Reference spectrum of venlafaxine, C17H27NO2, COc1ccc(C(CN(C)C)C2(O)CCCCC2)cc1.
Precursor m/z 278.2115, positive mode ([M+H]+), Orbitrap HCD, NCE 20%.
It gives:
```
58.0652 100,
121.0649 5,
215.1435 6,
260.2014 17,
278.2120 10
```
